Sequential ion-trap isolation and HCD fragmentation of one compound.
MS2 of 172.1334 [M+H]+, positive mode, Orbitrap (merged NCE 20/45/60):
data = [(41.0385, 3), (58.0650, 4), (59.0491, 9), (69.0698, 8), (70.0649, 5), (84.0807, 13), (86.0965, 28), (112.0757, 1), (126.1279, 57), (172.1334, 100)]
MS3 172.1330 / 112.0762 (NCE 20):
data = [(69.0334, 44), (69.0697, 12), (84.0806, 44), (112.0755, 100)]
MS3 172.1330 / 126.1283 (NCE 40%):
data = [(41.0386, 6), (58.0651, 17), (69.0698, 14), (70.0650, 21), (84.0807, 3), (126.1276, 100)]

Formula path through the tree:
C9H18NO2+, minus C3H8O gives C6H10NO+
C9H18NO2+, minus CH2O2 gives C8H16N+
- Molecular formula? C9H17NO2
- Compound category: Organic acids and derivatives / Carboxylic acids and derivatives
- Assigned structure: CC(C)(C(=O)O)N1CCCCC1
